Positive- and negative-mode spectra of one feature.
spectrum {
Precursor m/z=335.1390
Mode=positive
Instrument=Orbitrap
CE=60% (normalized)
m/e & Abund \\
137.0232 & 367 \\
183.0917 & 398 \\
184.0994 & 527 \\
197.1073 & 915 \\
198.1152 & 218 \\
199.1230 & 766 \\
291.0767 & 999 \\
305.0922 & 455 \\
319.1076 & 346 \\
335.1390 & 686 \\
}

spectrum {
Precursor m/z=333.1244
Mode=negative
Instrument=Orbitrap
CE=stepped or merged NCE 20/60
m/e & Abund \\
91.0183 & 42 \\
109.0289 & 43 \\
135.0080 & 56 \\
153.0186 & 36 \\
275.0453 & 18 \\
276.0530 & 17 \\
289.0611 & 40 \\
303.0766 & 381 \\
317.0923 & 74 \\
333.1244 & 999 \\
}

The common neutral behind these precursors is 334.1317 from 335.1390 as [M+H]+, 334.1317 from 333.1244 as [M-H]-.
Formula	C20H18N2O3
Fragments	from the [M-H]- precursor, 317.0923 C19H13N2O3-; 303.0766 C18H11N2O3-; 289.0611 C17H9N2O3-
Smiles	CC(C)c1oc2cc(O)ccc2c(=O)c1-c1nc2ccccc2n1C
